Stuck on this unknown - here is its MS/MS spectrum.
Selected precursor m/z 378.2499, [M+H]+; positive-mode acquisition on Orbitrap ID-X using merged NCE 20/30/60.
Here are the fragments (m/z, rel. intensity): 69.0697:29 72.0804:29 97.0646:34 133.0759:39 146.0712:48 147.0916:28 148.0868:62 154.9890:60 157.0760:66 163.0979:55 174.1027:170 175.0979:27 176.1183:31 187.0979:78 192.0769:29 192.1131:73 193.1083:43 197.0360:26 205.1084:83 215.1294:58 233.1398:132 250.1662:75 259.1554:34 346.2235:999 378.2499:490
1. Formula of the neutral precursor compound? C19H31N5O3
2. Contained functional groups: amide, methoxy, secondary amine, aniline nitrogen, pyrrolidine, pyrimidine
3. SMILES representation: CNC(=O)c1nc(C)c(C)c(N2CCC(NCC3(OC)CCOCC3)C2)n1
